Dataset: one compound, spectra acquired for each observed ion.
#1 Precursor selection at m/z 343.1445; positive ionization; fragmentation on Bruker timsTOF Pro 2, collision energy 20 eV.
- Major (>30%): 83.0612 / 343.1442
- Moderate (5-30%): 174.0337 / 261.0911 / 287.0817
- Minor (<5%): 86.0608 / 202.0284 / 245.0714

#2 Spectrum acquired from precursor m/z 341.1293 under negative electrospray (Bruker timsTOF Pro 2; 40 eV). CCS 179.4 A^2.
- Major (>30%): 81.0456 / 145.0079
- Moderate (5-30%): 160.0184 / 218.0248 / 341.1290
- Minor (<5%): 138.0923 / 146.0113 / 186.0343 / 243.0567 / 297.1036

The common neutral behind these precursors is 342.1372 from 343.1445 as [M+H]+, 342.1366 from 341.1293 as [M-H]-.
Formula: C14H22N4O4S
Fragments: from the [M-H]- precursor, 243.0567 C8H11N4O3S-; 160.0184 C4H6N3O2S-; 145.0079 C4H5N2O2S-; 138.0923 C8H12NO-; 81.0456 C4H5N2-
Smiles: N1(C(=O)CNS(=O)(=O)c2cn(C)cn2)CCOCC1CC1CC1
